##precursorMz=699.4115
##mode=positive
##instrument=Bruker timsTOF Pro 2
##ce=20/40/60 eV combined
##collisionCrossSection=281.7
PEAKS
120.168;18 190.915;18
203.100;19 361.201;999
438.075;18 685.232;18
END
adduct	[2M+Na]+
formula	C20H26N4O
